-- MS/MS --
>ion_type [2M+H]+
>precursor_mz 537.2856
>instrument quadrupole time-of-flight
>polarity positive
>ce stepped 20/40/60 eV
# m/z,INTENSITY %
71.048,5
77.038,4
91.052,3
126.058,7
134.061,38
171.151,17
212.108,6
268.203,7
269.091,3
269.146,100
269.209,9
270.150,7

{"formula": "C14H18F2N2O", "fragments": "269.146 C14H19F2N2O+; 91.052 C7H7+; 77.038 C6H5+", "smiles": "c1cc(CNC(C)C2CC(F)(F)C2)cc(C(N)=O)c1", "name": "3-({[1-(3,3-difluorocyclobutyl)ethyl]amino}methyl)benzamide"}
